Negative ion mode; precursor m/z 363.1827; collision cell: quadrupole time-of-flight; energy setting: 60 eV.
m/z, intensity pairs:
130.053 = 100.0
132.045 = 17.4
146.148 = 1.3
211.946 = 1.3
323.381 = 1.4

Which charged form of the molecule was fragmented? [M-H]-
Formula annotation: C21H24N4O2
Canonical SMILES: COCc1ccccc1C(=O)N1CCN(Cc2nc3ccccc3[nH]2)CC1
